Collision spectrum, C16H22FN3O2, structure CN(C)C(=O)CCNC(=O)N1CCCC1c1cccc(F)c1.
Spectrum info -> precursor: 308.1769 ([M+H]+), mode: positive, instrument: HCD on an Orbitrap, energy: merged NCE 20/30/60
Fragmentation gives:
46.0650 15
72.0440 20
100.0753 22
109.0444 43
129.0694 9
143.0814 57
149.0758 100
166.1025 37
192.0818 50
221.1083 8
263.1188 55
